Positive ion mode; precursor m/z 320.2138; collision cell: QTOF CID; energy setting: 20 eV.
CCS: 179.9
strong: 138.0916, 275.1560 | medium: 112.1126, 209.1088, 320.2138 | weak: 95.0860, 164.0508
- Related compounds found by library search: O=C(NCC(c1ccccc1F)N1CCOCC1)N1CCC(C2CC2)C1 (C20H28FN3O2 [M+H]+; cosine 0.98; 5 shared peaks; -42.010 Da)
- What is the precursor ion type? [M+H]+
- Neutral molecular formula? C18H26FN3O
- Neutral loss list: C2H7N (dimethylamine or ethylamine) to 275.1560
- Total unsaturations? 7
- Groups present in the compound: tertiary amine; urea; benzene ring; pyrrolidine; aryl fluoride
- Please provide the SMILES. CN(C)C(CNC(=O)N1CCCC12CCC2)c1ccc(F)cc1
